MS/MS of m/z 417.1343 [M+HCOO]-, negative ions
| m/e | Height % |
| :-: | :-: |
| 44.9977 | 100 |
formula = C19H21ClN4O2
smiles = CNc1ccc(Cl)c(C(=O)NC2CCN(C(=O)c3ccncc3)CC2)c1
instrument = Orbitrap ID-X
collision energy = NCE 60%
